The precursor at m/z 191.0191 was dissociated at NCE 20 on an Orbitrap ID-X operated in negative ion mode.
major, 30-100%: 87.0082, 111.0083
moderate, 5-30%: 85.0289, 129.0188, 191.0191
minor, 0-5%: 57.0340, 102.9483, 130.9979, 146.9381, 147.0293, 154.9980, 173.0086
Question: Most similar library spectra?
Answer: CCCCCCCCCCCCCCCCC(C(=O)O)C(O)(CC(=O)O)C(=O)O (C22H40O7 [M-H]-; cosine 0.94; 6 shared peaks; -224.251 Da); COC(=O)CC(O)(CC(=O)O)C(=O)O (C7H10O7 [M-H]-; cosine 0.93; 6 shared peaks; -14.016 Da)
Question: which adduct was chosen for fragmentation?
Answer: [M-H]-
Question: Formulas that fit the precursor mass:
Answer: C7H7ClF2N2 (-1.1 ppm), C5H3F3N4O (+2.5 ppm), C6H8O7 (-3.3 ppm), C7H9FO3S (+3.8 ppm)
Question: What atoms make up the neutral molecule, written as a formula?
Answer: C6H8O7
Question: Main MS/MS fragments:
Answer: 129.0188 C5H5O4-, 111.0083 C5H3O3-, 87.0082 C3H3O3-, 85.0289 C4H5O2-, 57.0340 C3H5O-
Question: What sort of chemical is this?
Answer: Organic acids and derivatives > Carboxylic acids and derivatives > Tricarboxylic acids and derivatives
Question: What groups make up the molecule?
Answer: carboxylic acid, alcohol
Question: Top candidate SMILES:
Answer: O=C(O)CC(O)(CC(=O)O)C(=O)O
Question: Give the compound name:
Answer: citric acid
Question: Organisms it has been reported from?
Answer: Caenorhabditis elegans, Aronia melanocarpa and 18 more
